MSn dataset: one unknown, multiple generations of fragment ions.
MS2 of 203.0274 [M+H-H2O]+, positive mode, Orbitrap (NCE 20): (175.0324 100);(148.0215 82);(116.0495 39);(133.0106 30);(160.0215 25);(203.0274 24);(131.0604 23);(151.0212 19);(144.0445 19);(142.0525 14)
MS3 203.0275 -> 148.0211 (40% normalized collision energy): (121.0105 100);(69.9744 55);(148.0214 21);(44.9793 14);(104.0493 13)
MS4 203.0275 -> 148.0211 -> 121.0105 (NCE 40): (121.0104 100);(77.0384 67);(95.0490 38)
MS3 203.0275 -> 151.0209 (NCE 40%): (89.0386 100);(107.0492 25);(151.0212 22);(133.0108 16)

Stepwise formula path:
C10H7N2OS+ -(C2HNO)-> C8H6NS+ -(CHN)-> C7H5S+
C10H7N2OS+ -(C2N2)-> C8H7OS+
Provide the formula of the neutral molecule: C10H8N2O2S
Top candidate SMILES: Nc1nc(C(=O)O)c(-c2ccccc2)s1
